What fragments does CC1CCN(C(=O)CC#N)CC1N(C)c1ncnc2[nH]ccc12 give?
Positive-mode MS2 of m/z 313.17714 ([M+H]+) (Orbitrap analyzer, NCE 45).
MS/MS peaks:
strong (>30%): 98.09628 [C6H12N+] 149.08200 [C7H9N4+]
medium (5-30%): 81.06970 [C6H9+] 124.07550 [C7H10NO+] 165.10211 [C9H13N2O+] 173.08209 [C9H9N4+] 313.17667 [C16H21N6O+]
weak (<5%): 56.04939 [C3H6N+] 82.06495 [C5H8N+] 174.08987 [C9H10N4+] 246.17096 [C13H20N5+]
